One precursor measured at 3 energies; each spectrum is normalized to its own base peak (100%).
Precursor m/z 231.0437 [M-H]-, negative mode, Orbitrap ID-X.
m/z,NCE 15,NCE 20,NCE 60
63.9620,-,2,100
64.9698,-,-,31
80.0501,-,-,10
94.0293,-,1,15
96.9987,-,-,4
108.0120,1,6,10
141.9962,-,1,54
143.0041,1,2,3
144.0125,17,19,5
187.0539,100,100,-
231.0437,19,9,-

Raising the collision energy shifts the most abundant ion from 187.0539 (C7H11N2O2S-) to 63.9620 (O2S-).
Fragments: 187.0539 C7H11N2O2S-; 144.0125 C5H6NO2S-; 141.9962 C5H4NO2S-; 108.0120 C2H6NO2S-; 94.0293 C5H4NO-; 80.0501 C5H6N-; 64.9698 HO2S-; 63.9620 O2S-
Formula: C8H12N2O4S
Smiles: Cn1cc(S(=O)(=O)N(C)C)cc1C(=O)O
